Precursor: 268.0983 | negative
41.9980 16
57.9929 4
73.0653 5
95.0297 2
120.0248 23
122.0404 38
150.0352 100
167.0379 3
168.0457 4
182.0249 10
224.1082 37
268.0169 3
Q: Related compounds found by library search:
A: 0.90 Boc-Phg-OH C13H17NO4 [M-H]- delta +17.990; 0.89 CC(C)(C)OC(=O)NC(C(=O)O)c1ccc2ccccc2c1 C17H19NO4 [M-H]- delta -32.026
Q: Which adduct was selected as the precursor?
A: [M-H]-
Q: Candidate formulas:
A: C8H17ClFN5O2 (+0.4 ppm), C9H15N7OS (-1.1 ppm), C10H21Cl2N3O (-2.2 ppm), C14H17F2NS (+2.2 ppm), C13H16FNO4 (-2.8 ppm); 11 CHNOPSFCl formulas within 5 ppm
Q: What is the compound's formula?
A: C13H16FNO4
Q: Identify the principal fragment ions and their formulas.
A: 224.1082 C12H15FNO2-, 122.0404 C7H5FN-, 120.0248 C7H3FN-, 73.0653 C4H9O-, 41.9980 CNO-
Q: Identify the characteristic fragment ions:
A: 41.9980 = cyanate
Q: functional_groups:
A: carboxylic acid, carbamate, benzene ring, aryl fluoride
Q: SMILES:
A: CC(C)(C)OC(=O)NC(C(=O)O)c1cccc(F)c1
Q: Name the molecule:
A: boc-(r)-2-amino-2-(3-fluorophenyl)acetic acid
Q: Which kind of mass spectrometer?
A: Orbitrap ID-X
Q: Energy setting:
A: 20% (normalized)
